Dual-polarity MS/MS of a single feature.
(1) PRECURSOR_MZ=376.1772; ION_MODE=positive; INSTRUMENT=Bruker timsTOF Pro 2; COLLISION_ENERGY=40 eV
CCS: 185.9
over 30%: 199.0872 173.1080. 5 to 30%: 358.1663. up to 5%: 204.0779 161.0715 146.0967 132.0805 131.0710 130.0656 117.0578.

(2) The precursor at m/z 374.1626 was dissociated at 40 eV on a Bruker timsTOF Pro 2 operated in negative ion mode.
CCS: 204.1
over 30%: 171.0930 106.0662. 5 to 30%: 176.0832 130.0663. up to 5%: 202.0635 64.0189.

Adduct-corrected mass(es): 375.1699 from 376.1772 as [M+H]+, 375.1699 from 374.1626 as [M-H]-.
{"formula": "C21H21N5O2", "fragments": "from the [M+H]+ precursor, 358.1663 C21H20N5O+; 204.0779 C10H10N3O2+; 199.0872 C12H11N2O+; 173.1080 C11H13N2+; 161.0715 C9H9N2O+", "smiles": "Cc1cccc(-n2ncc(C(=O)Nc3cccc(N4CCNC4=O)c3)c2C)c1"}
